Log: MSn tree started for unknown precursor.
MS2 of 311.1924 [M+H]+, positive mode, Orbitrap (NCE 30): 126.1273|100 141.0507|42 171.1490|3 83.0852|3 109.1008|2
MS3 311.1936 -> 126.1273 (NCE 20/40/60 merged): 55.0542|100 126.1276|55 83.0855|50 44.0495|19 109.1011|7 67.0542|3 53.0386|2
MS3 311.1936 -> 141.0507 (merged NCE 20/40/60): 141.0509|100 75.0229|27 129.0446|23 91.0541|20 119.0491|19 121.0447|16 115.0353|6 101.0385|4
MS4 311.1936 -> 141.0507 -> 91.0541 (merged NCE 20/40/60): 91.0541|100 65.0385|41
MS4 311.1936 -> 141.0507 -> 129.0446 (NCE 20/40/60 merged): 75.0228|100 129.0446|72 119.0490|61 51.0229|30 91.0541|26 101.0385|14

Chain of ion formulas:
C17H25F2N2O+ -(C9H9F2NO)-> C8H16N+
C17H25F2N2O+ -(C9H18N2O)-> C8H7F2+ -(CF2)-> C7H7+
1. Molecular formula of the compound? C17H24F2N2O
2. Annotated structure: c1(F)ccc(C(C)NC(=O)C(N)CC2CCCCC2)cc1F
3. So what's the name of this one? 2-amino-3-cyclohexyl-N-[1-(3,4-difluorophenyl)ethyl]propanamide
